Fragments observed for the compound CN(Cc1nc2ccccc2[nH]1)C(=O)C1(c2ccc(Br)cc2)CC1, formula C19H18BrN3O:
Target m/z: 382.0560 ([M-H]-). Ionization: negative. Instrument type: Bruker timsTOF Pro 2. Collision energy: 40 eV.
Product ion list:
Intense, >30%: 78.9178 / 194.9812. Moderate, 5-30%: 160.0890 / 252.0020. Faint, <5%: 130.0553 / 382.0600.
